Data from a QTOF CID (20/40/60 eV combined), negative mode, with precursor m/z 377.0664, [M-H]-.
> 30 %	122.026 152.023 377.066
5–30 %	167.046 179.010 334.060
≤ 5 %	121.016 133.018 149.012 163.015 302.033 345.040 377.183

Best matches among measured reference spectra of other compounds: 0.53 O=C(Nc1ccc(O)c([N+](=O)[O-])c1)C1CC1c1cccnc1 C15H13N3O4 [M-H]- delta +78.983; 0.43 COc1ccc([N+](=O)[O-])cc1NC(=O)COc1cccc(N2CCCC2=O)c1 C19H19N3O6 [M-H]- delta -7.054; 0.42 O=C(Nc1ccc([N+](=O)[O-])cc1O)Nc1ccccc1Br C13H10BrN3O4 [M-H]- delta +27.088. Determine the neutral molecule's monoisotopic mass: 378.0731. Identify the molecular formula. C16H15ClN4O5. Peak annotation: 179.010 C7H3N2O4-, 167.046 C7H7N2O3-, 122.026 C6H4NO2-. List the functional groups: amide; methoxy; aniline nitrogen; nitro; benzene ring; aryl chloride. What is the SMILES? COc1cc([N+](=O)[O-])ccc1NC(=O)CNc1ccc(Cl)c(C(N)=O)c1. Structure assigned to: 2-chloro-5-({[(2-methoxy-4-nitrophenyl)carbamoyl]methyl}amino)benzamide.
